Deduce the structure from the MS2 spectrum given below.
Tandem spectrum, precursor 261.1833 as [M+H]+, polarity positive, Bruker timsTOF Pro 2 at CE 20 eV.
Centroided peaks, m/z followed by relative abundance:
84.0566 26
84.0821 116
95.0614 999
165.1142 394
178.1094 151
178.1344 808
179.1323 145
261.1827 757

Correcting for [M+H]+, the parent compound comes out at 261.1833 - 1.0073 = 260.1760 Da.
Q: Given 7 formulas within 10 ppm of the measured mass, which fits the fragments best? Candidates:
C15H23F3 +3.2 ppm, 0%
C13H20N6 +4.1 ppm, 51%
C17H24O2 -6.2 ppm, 0%
m/z 178.1344 cannot arise from C15H23F3, but from C13H20N6 it is readily C10H16N3+.
Selected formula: C13H20N6 (error +4.1 ppm, RDBE 7).
Which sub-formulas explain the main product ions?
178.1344 C10H16N3+, loss of C3H5N3
165.1142 C8H13N4+, loss of C5H8N2
95.0614 C5H7N2+, loss of C8H14N4
84.0821 C5H10N+, loss of C8H11N5; tetrahydropyridinium (piperidine type)
Annotation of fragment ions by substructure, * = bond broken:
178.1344 *C1CCCCN1Cc1ccnn1C
165.1142 *N1CCCCC1c1n[nH]c(C)n1
95.0614 *Cc1ccnn1C
84.0821 *C1CCCCN1*
Structure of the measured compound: 2-(5-methyl-1H-1,2,4-triazol-3-yl)-1-[(1-methyl-1H-pyrazol-5-yl)methyl]piperidine, C13H20N6, Cc1nc(C2CCCCN2Cc2ccnn2C)n[nH]1.
